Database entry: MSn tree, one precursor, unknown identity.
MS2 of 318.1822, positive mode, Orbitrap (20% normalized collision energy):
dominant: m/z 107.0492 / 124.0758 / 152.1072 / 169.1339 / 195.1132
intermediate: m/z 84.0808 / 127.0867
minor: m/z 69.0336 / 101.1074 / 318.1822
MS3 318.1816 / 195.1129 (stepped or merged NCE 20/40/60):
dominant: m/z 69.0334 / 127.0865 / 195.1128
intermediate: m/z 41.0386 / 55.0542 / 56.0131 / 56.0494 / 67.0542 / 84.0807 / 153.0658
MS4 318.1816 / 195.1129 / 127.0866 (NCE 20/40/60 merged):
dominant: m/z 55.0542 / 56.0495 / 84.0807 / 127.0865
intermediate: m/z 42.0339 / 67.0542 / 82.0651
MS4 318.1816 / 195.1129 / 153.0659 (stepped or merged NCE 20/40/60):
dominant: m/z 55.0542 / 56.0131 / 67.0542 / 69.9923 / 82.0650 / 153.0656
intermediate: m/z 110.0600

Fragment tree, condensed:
C17H24N3O3+, minus C7H9NO gives C10H15N2O2+, minus C4H4O gives C6H11N2O+
C17H24N3O3+, minus C7H9NO gives C10H15N2O2+, minus C3H6 gives C7H9N2O2+
1. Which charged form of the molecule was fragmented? [M+H]+
2. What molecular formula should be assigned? C17H23N3O3
3. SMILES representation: O=C(NCc1cccc(O)c1)NC1CCN(C(=O)C2CC2)CC1
